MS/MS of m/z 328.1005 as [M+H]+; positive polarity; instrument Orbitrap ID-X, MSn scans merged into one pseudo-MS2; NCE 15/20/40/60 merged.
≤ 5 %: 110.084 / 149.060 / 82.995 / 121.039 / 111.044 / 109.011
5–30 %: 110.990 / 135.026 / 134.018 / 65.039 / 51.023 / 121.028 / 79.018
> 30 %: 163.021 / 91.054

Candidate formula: C18H17NO3S
Translate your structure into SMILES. c1cc(C(=O)NCc2ccc(-c3ccsc3)o2)ccc1OCC
